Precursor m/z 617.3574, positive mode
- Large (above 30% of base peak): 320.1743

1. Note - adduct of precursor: [2M+Na]+
2. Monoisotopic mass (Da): 297.1841
3. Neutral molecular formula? C18H23N3O
4. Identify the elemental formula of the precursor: C36H46N6NaO2+
5. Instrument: Bruker timsTOF Pro 2
6. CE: 20/40/60 eV combined
7. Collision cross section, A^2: 243.3
